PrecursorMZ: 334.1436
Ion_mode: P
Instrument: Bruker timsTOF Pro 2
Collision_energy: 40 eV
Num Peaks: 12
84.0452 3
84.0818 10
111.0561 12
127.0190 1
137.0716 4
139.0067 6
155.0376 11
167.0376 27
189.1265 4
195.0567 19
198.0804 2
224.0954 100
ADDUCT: [M+H]+
PRECURSOR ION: C16H21ClN5O+
FRAGMENTS: 224.0954 C11H15ClN3+; 167.0376 C8H8ClN2+; 155.0376 C7H8ClN2+; 139.0067 C6H4ClN2+; 137.0716 C7H9N2O+; 111.0561 C5H7N2O+; 84.0818 C5H10N+
FORMULA: C16H20ClN5O
SMILES: C1CN(C(C)c2nc(C)cc(O)n2)CCN1c1ccncc1Cl
